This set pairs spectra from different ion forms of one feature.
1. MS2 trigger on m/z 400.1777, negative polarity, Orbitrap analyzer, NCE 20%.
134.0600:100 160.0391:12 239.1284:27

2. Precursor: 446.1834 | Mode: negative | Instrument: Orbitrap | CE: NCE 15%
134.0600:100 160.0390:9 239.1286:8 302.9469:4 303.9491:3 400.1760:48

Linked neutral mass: 401.1850 from 400.1777 as [M-H]-; 401.1852 from 446.1834 as [M+HCOO]-
Which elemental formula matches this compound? C23H23N5O2. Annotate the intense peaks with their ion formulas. from the [M+HCOO]- precursor, 400.1760 C23H22N5O2-. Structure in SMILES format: CC(=O)c1cccc(NC(=O)Nc2cccc(-c3ccc(N4CCCC4)nn3)c2)c1. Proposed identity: 3-(3-ACETYLPHENYL)-1-{3-[6-(PYRROLIDIN-1-YL)PYRIDAZIN-3-YL]PHENYL}UREA.
